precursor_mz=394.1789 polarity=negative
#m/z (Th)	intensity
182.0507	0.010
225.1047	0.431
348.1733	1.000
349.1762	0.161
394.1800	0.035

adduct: [M+HCOO]-
candidate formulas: C13H27F4N3OS (-1.1 ppm), C18H24FN3O3 (+1.5 ppm), C13H25ClFN7O (+4.0 ppm); 38 CHNOPSFCl formulas within 10 ppm
formula: C18H24FN3O3
precursor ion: C19H25FN3O5-
smiles: o1nc(C)c(C(C)NC(=O)NCc2ccc(OC(C)C)c(F)c2)c1C
instrument: Bruker timsTOF Pro 2
collision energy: 20 eV
ccs: 197.2
